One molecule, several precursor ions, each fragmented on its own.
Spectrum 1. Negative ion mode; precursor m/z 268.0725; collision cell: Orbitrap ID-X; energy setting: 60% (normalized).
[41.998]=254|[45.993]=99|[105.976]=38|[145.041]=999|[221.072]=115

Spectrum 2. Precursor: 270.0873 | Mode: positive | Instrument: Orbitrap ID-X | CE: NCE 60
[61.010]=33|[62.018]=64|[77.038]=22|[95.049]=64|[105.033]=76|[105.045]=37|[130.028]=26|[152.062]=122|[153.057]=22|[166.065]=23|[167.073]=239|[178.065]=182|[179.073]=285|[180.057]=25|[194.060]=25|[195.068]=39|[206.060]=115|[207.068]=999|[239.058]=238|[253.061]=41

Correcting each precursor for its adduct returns 269.0798 from 268.0725 as [M-H]-; 269.0800 from 270.0873 as [M+H]+.
formula: C14H11N3O3
fragments: from the [M+H]+ precursor, 239.058 C14H9NO3+; 207.068 C14H9NO+; 206.060 C14H8NO+; 179.073 C13H9N+; 178.065 C13H8N+
smiles: O=C1NC(c2ccc([N+](=O)[O-])cc2)Nc2ccccc21
